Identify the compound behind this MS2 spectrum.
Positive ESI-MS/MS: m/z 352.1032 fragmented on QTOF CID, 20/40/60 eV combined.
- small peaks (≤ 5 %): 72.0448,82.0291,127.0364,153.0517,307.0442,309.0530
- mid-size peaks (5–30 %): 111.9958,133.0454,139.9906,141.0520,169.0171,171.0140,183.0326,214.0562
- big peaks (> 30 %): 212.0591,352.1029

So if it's [M+H]+, the molecule itself is 352.1032 - 1.0073 = 351.0959 Da.
For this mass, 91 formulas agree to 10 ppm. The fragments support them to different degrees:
C13H17F3N3O3P -0.1 ppm, 100%
C14H17ClF3N3O2 -0.6 ppm, 98%
C12H13F4N5O3 +1.3 ppm, 98%
C14H19F2NO5S +2.1 ppm, 98%
C17H16ClF2N3O +2.6 ppm, 98%
Both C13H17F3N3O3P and C17H16ClF2N3O rationalize the MS/MS pattern to the same extent, and the correct formula is C17H16ClF2N3O (+2.6 ppm, RDBE 10).
My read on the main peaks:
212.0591 C9H11ClN3O+, loss of C8H6F2
183.0326 C8H8ClN2O+, loss of C9H9F2N
169.0171 C7H6ClN2O+, loss of C10H11F2N
141.0520 C8H7F2+, loss of C9H10ClN3O
139.9906 C6H3ClNO+, loss of C11H14F2N2
Hence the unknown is CN(C)C(=O)c1cnc(N2CCc3c(F)ccc(F)c3C2)c(Cl)c1, corresponding to C17H16ClF2N3O.
